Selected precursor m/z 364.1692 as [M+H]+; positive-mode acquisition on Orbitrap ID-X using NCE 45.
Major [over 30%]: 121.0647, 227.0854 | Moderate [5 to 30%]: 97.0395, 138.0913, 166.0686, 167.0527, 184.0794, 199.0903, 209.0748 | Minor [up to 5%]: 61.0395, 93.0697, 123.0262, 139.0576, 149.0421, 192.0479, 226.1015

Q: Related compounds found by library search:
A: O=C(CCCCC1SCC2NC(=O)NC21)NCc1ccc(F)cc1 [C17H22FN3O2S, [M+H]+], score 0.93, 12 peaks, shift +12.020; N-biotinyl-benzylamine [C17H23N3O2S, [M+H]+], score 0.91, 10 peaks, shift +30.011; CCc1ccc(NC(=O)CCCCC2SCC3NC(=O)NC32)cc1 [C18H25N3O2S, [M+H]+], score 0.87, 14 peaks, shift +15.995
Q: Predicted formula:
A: C18H25N3O3S
Q: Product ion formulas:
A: 209.0748 C10H13N2OS+; 199.0903 C9H15N2OS+; 184.0794 C9H14NOS+; 167.0527 C9H11OS+; 166.0686 C9H12NS+; 138.0913 C8H12NO+; 121.0647 C8H9O+; 97.0395 C4H5N2O+
Q: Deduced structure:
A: O=C(CCCCC1SCC2NC(=O)NC21)NCCc1ccc(O)cc1
Q: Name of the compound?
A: Biotinyl tyramide
